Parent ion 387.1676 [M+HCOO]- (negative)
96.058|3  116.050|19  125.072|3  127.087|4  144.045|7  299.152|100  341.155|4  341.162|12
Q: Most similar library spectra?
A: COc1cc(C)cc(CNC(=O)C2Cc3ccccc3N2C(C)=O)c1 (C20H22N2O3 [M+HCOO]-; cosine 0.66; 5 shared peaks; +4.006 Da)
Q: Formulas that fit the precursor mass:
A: C18H22N4O3 (+0.6 ppm), C10H23FN6O6 (+9.0 ppm), C15H26N4O3S (-9.2 ppm); 49 CHNOPSFCl formulas within 10 ppm
Q: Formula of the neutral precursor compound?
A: C18H22N4O3
Q: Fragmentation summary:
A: 341.162 C18H21N4O3-, 299.152 C16H19N4O2-, 144.045 C9H6NO-, 127.087 C6H11N2O-, 116.050 C8H6N-
Q: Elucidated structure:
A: c12ccccc1N(C(C)=O)C(C(=O)NCc1cnn(CCOC)c1)C2
Q: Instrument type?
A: Bruker timsTOF Pro 2
Q: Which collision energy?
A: stepped 20/40/60 eV
Q: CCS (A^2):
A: 194.5
